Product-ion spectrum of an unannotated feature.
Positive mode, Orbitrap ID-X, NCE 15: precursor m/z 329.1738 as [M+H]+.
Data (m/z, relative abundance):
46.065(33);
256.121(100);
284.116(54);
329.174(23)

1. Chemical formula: C15H25ClN4O2
2. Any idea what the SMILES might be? c1(C)c(Cl)c(C)nn1CC(=O)NC(CC(C)C)C(=O)N(C)C
